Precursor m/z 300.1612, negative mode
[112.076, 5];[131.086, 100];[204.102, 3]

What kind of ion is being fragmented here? [M-H]-. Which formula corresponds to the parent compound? C18H23NO3. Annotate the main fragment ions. 131.086 C10H11-; 112.076 C6H10NO-. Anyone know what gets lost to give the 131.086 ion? C8H11NO3. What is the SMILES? C1CCCC1C(=O)N1CC(C(=O)O)CC(c2ccccc2)C1. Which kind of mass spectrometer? Bruker timsTOF Pro 2. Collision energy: 40 eV. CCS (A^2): 184.2.
